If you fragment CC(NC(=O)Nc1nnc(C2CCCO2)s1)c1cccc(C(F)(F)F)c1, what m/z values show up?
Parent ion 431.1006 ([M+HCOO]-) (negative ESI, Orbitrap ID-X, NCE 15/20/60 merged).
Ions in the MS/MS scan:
mass/charge: 57.975 72.986 170.039 385.095
Int.: 0.67 0.29 0.75 1.00
